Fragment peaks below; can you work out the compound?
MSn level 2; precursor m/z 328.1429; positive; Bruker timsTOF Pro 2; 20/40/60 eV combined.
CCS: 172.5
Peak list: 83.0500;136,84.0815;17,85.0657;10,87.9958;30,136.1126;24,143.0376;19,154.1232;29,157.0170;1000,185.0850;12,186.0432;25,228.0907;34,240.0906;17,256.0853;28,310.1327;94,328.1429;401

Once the [M+H]+ adduct is accounted for, M = 328.1429 - 1.0073 = 327.1356 Da.
Of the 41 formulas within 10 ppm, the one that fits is C15H22ClN3O3 (+2.0 ppm, RDBE 6).
Proposed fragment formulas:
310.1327 C15H21ClN3O2+, loss of water (H2O)
228.0907 C10H15ClN3O+, loss of C5H8O2
157.0170 C6H6ClN2O+, loss of C9H17NO2
83.0500 C5H7O+, loss of C10H16ClN3O2
Thus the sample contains 9-(4-chloro-1,5-dimethyl-1H-pyrazole-3-carbonyl)-7,7-dimethyl-2,6-dioxa-9-azaspiro[4.5]decane (C15H22ClN3O3), drawn as Cc1c(Cl)c(C(=O)N2CC(C)(C)OC3(CCOC3)C2)nn1C.
